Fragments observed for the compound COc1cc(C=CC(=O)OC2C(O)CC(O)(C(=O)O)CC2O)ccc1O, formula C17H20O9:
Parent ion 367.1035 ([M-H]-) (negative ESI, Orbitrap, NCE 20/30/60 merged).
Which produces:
30-100%: 173.045 [C7H9O5-] | 5-30%: 67.018 [C4H3O-] 93.034 [C6H5O-] 134.036 [C8H6O2-] 193.050 [C10H9O4-] 367.102 [C17H19O9-] | 0-5%: 71.013 [C3H3O2-] 111.044 [C6H7O2-] 117.034 [C8H5O-] 137.024 [C7H5O3-] 155.034 [C7H7O4-]
